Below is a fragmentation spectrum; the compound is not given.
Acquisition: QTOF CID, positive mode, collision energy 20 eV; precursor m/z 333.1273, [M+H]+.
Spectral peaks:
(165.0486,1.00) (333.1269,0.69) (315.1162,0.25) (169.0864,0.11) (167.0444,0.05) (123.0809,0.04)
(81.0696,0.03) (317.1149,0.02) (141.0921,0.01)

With [M+H]+ as the ion type, we get M = 333.1273 - 1.0073 = 332.1200.
Taking C17H20N2O3S from the 73 candidates at 10 ppm (+1.7 ppm error, RDBE 9).
Peak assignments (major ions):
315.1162 C17H19N2O2S+, loss of water (H2O)
169.0864 C9H13O3+, loss of C8H8N2S
165.0486 C8H9N2S+, loss of C9H12O3
123.0809 C8H11O+, loss of C9H10N2O2S
Possible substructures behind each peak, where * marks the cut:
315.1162 *C(=O)CC1(CC(=O)Nc2nc3ccc(C)cc3s2)CCCC1
169.0864 *C(=O)CC1(CC(=O)O)CCCC1
165.0486 *Nc1nc2ccc(C)cc2s1
The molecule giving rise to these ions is Cc1ccc2nc(NC(=O)CC3(CC(=O)O)CCCC3)sc2c1 (C17H20N2O3S).
